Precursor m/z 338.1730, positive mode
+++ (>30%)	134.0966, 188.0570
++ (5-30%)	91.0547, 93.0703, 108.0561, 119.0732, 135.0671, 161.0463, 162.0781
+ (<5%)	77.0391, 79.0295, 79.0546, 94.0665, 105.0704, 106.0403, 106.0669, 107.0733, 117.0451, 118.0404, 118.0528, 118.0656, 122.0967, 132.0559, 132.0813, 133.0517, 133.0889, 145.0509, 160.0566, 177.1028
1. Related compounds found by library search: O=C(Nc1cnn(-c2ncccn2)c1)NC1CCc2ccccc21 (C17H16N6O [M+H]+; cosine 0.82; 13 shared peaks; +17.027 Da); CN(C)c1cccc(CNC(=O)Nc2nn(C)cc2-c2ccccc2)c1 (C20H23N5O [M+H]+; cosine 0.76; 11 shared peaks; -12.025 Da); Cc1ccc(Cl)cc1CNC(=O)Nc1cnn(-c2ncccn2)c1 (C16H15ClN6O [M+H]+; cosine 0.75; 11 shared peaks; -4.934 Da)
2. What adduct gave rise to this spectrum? [M+H]+
3. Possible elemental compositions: C14H28FN3OS2 (-0.2 ppm), C19H22F3NO (+1.1 ppm), C17H19N7O (+1.8 ppm), C12H19F4N7 (+5.7 ppm), C11H23F4N3O4 (+9.7 ppm); 39 CHNOPSFCl formulas within 10 ppm
4. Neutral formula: C17H19N7O
5. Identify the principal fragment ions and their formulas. 188.0570 C8H6N5O+; 162.0781 C7H8N5+; 134.0966 C9H12N+; 93.0703 C7H9+; 91.0547 C7H7+
6. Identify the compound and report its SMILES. CN(C)c1cccc(CNC(=O)Nc2cnn(-c3ncccn3)c2)c1
7. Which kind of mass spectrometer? Bruker timsTOF Pro 2
8. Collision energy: 40 eV
9. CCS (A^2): 178.6
